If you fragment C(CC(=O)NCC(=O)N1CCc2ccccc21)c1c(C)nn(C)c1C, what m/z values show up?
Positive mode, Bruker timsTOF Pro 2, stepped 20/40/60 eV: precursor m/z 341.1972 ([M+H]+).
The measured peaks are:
> 30 %: 123.092 [C7H11N2+] 222.124 [C11H16N3O2+] | 5–30 %: 120.081 [C8H10N+] 165.103 [C9H13N2O+] 194.129 [C10H16N3O+] 341.198 [C19H25N4O2+] | ≤ 5 %: 111.092 [C6H11N2+] 177.103 [C10H13N2O+]
